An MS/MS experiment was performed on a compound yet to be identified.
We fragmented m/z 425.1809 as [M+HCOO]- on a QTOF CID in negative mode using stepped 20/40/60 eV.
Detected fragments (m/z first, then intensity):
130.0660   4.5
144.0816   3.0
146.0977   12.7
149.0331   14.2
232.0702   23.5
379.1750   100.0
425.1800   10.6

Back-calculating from [M+HCOO]-, 425.1809 - 44.9982 yields a neutral mass of 380.1827 Da.
70 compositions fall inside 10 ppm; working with C19H23F3N4O (+0.8 ppm; RDBE 9).
Annotated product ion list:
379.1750 C19H22F3N4O-, loss of formic acid from the adduct (CH2O2)
232.0702 C9H9F3N3O-, loss of C11H15NO2
149.0331 C5H4F3N2-, loss of C15H20N2O3
146.0977 C10H12N-, loss of C10H12F3N3O3
144.0816 C10H10N-, loss of C10H14F3N3O3
130.0660 C9H8N-, loss of C11H16F3N3O3
Everything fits CC1CCc2ccccc2N1CCC(=O)NCc1cn(C)nc1C(F)(F)F, a C19H23F3N4O molecule.
